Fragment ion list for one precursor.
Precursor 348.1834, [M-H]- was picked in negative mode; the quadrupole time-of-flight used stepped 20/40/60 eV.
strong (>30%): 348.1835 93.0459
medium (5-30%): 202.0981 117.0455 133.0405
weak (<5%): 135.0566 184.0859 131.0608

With [M-H]- as the ion type, we get M = 348.1834 + 1.0073 = 349.1907.
Mass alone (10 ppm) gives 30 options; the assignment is C20H23N5O, error +1.2 ppm, RDBE 12.
Taking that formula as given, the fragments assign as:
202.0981 C11H12N3O-, loss of C9H10N2
133.0405 C7H5N2O-, loss of C13H17N3
117.0455 C7H5N2-, loss of C13H17N3O
93.0459 C5H5N2-, loss of C15H17N3O
Annotation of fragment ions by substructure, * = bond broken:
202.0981 *C1CCCN1CC(=O)Nc1cccnc1
133.0405 *CC(=O)Nc1cccnc1
117.0455 *c1nc2ccccc2n1*
93.0459 *Nc1cccnc1
Pretty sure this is C(C)n1c(C2CCCN2CC(=O)Nc2cccnc2)nc2ccccc21 - formula checks out as C20H23N5O.
Chiral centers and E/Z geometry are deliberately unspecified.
